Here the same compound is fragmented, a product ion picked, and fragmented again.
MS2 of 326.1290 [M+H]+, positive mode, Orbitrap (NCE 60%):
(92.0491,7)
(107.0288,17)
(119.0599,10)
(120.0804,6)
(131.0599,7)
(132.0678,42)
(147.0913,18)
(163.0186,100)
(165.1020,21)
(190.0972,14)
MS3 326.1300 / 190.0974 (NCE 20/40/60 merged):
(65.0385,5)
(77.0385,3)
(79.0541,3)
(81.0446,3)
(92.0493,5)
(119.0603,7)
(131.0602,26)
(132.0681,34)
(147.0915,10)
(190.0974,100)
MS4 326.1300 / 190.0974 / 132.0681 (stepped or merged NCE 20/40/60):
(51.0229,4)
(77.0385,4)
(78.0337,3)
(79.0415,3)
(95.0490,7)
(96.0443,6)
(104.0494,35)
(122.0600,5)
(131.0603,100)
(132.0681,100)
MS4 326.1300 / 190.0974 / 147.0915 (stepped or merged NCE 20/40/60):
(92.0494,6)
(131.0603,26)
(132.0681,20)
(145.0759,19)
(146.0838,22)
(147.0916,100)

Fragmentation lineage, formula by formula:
C18H17FN3O2+, minus C8H5FO gives C10H12N3O+, minus C2H4NO gives C8H8N2+
C18H17FN3O2+, minus C8H5FO gives C10H12N3O+, minus CHNO gives C9H11N2+
Q: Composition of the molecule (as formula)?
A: C18H16FN3O2
Q: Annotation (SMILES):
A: CCc1cc(C2CC2)nc(NC(=O)c2cc3cc(F)ccc3o2)n1
Q: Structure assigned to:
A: N-(4-Cyclopropyl-6-ethylpyrimidin-2-yl)-5-fluorobenzofuran-2-carboxamide
